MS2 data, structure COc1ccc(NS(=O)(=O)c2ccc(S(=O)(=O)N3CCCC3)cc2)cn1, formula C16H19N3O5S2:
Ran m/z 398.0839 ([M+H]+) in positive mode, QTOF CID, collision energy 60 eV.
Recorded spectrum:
|| m/z || Abund || Ion ||
|| 81.0458 || 123 || C4H5N2+ ||
|| 82.0298 || 150 ||  ||
|| 96.0456 || 23 || C5H6NO+ ||
|| 109.0404 || 1000 || C5H5N2O+ ||
|| 123.0564 || 37 || C6H7N2O+ ||
|| 124.0639 || 216 || C6H8N2O+ ||
CCS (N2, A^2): 192.3
